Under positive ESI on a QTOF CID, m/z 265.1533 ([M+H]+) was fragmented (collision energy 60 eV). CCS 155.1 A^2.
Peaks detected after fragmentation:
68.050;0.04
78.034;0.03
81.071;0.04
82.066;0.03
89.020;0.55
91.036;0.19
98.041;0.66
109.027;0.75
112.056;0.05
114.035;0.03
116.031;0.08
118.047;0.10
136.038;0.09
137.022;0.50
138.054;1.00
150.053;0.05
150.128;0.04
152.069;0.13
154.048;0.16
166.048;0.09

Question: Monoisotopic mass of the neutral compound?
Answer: 264.1449
Question: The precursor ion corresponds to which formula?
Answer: C12H20F3N2O+
Question: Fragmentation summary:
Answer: 154.048 C5H7F3NO+; 152.069 C6H9F3N+; 138.054 C5H7F3N+; 137.022 C5H4F3O+; 118.047 C5H6F2N+; 109.027 C4H4F3+; 91.036 C4H5F2+; 89.020 C4H3F2+
Question: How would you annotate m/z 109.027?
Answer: C4H4F3+
Question: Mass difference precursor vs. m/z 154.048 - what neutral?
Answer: C7H13N
Question: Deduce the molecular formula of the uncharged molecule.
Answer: C12H19F3N2O
Question: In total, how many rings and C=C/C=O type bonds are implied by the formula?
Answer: 3
Question: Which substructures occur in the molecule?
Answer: amide, tertiary amine, pyrrolidine, trifluoromethyl
Question: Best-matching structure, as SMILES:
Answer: NC(=O)C1CN(CC2CCCC2)CC1C(F)(F)F
